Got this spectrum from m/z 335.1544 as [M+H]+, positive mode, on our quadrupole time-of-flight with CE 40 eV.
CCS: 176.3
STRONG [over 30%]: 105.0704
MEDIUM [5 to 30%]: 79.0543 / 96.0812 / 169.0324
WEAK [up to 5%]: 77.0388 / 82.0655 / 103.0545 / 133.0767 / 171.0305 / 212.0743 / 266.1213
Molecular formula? C16H22N4O2S. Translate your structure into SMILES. Cc1ccc(S(=O)(=O)N2CCCC(Cn3cncn3)C2)c(C)c1.
